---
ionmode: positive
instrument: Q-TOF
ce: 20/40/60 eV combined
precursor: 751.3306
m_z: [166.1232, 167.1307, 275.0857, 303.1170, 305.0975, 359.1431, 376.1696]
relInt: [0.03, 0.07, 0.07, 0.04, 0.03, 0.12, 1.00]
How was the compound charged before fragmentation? [2M+H]+. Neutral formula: C19H25N3O3S. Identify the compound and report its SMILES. NC1CCOC(C2CCCCN2S(=O)(=O)c2cccc3cnccc23)C1. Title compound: 2-[1-(isoquinoline-5-sulfonyl)piperidin-2-yl]oxan-4-amine.
